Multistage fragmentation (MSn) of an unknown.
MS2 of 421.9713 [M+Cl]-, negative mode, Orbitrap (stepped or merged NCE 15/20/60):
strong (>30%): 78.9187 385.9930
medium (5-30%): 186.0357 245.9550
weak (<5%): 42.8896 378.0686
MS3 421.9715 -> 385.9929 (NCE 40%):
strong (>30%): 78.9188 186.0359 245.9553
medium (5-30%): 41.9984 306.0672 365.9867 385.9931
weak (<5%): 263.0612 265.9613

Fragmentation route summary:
C17H11BrClFN3O2- -(ClH)-> C17H10BrFN3O2-
Formula	C17H11BrFN3O2
Smiles	O=C(Nc1cccnc1)c1cc(C(=O)c2c(F)cccc2Br)c[nH]1
Name	ERK5-IN-2
